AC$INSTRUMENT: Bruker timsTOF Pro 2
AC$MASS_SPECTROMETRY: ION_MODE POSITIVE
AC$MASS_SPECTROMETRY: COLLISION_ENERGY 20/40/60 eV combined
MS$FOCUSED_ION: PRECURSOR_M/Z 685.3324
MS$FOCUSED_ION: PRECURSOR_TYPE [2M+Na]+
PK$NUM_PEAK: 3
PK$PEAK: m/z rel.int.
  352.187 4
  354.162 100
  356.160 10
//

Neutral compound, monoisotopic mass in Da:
331.1718
Neutral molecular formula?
C18H25N3OS
What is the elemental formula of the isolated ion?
C36H50N6NaO2S2+
